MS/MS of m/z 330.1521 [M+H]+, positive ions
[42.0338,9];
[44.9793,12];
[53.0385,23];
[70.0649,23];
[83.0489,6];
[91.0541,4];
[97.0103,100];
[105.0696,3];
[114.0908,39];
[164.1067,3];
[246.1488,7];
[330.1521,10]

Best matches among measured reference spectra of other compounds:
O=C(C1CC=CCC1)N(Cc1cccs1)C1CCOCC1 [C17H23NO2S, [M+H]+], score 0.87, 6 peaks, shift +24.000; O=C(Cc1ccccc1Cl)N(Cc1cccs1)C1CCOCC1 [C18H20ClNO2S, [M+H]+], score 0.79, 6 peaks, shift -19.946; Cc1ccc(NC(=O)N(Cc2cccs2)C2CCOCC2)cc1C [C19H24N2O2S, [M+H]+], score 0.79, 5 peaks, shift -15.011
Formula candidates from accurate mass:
C19H23NO2S (-0.4 ppm), C9H21F2N7O2S (+0.8 ppm), C16H21F2NO4 (+2.9 ppm), C14H26F3NS2 (-3.2 ppm), C13H26Cl2FN3O (+3.4 ppm); 21 CHNOPSFCl formulas within 5 ppm
Elemental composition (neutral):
C19H23NO2S
Assigned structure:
O=C(CCc1ccccc1)N(Cc1cccs1)C1CCOCC1
MS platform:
Orbitrap ID-X, MSn scans merged into one pseudo-MS2
Energy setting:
NCE 15/20/40/60 merged
